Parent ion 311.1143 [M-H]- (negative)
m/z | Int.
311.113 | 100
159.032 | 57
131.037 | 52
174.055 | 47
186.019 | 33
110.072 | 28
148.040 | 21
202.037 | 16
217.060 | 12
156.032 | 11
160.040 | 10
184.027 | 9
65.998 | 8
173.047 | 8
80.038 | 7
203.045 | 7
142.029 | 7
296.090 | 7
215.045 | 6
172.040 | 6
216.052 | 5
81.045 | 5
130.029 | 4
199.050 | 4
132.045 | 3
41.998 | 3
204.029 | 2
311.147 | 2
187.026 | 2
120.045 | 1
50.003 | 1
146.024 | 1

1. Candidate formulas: C14H18F2N4S (-1.4 ppm), C16H16N4O3 (-2.1 ppm), C15H20O7 (+2.2 ppm), C9H13FN10O2 (+2.8 ppm), C16H19ClF2N2 (+3.5 ppm); 22 CHNOPSFCl formulas within 5 ppm
2. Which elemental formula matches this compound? C16H16N4O3
3. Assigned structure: COc1ccc2c(=O)c(C(=O)NCCc3cnc[nH]3)c[nH]c2c1
4. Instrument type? Orbitrap ID-X, MSn scans merged into one pseudo-MS2
5. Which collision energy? NCE 20/40/45/60 merged
